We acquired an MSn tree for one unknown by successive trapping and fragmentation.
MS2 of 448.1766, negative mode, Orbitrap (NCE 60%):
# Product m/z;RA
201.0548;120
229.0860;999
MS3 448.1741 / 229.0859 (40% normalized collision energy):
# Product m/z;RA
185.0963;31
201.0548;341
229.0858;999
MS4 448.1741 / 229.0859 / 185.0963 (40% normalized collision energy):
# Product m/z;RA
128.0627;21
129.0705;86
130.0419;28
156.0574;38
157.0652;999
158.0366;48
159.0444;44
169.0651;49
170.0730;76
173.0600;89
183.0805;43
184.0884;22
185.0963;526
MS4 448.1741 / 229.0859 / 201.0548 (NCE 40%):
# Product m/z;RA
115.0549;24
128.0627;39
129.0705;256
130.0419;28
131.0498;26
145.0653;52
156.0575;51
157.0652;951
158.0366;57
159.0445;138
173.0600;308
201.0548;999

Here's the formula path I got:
C26H26NO6-, minus C12H13NO3 gives C14H13O3-, minus CO2 gives C13H13O-
C26H26NO6-, minus C12H13NO3 gives C14H13O3-, minus C2H4 gives C12H9O3-
Which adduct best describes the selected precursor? [M-H]-. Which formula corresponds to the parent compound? C26H27NO6. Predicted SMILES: Cc1c(OC(C)C(=O)NC(Cc2ccccc2)C(=O)O)ccc2c3c(c(=O)oc12)CCCC3.
